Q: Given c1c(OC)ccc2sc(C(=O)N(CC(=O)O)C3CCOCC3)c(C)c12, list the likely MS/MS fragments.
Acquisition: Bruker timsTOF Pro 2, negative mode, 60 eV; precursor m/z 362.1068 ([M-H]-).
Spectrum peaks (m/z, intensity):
mass/charge: 133.0102, 161.0064, 162.0143, 174.0143, 175.0221, 177.0379, 218.0284
Intensity: 2, 42, 91, 2, 100, 14, 9
